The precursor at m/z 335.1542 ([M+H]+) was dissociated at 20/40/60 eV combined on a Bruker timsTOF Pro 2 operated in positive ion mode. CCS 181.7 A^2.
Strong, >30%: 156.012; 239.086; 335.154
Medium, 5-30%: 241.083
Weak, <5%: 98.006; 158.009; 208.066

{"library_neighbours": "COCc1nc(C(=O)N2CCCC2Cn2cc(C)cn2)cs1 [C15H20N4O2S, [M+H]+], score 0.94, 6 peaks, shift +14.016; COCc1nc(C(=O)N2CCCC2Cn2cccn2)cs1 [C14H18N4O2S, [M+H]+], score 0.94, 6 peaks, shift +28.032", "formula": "C16H22N4O2S", "fragments": "239.086 C11H15N2O2S+; 156.012 C6H6NO2S+; 98.006 C4H4NS+", "groups": "amide; methoxy; pyrrolidine; pyrazole; thiazole", "smiles": "C1(Cn2nc(C)cc2C)CCCN1C(=O)c1csc(COC)n1"}
